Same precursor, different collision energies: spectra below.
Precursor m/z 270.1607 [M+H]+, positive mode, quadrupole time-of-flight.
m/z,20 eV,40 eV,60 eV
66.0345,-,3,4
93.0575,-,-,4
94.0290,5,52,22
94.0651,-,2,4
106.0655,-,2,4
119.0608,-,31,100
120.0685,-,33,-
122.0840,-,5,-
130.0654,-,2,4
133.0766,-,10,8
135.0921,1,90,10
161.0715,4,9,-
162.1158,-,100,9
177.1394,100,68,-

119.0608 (C7H7N2+) becomes the base peak at high energy, while 177.1394 (C11H17N2+) holds that role at low energy.
Can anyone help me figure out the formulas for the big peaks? 177.1394 C11H17N2+, 162.1158 C10H14N2+, 135.0921 C8H11N2+, 120.0685 C7H8N2+, 119.0608 C7H7N2+, 94.0290 C5H4NO+
Composition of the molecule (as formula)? C16H19N3O
Write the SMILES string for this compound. CC1CN(C)c2ccccc2N(C(=O)c2ccc[nH]2)C1
